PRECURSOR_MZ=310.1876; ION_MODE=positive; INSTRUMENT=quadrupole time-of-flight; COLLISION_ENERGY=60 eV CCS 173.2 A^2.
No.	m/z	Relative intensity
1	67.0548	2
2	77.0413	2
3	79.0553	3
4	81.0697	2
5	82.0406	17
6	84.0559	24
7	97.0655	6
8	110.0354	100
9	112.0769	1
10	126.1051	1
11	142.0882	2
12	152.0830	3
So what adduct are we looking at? [M+H]+
Candidate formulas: C14H23N5O3 (+0.8 ppm), C9H24ClN9O (+3.5 ppm), C14H28FNO3S (+9.5 ppm); 13 CHNOPSFCl formulas within 10 ppm
Neutral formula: C14H23N5O3
Structural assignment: CCCn1nccc1NC(=O)NCC1(C(N)=O)CCOCC1
